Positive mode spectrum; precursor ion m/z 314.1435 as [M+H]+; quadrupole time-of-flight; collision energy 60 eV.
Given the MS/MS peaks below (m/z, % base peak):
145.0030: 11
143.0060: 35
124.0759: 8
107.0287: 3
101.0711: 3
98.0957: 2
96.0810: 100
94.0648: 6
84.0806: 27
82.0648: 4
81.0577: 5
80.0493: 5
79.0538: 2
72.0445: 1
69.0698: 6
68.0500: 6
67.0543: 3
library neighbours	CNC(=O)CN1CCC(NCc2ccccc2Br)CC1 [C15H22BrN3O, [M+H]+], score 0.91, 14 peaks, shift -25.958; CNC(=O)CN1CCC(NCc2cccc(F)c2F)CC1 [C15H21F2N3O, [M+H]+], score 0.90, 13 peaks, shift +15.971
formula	C15H21ClFN3O
fragments	143.0060 C7H5ClF+; 96.0810 C6H10N+; 84.0806 C5H10N+
diagnostic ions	84.0806 = tetrahydropyridinium (piperidine type)
smiles	CNC(=O)CN1CCC(NCc2c(F)cccc2Cl)CC1
